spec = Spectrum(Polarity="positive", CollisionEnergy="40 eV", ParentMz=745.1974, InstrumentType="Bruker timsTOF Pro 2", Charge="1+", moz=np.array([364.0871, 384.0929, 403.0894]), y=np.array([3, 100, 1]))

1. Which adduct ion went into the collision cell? [2M+Na]+
2. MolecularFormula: C18H14F3N3O2
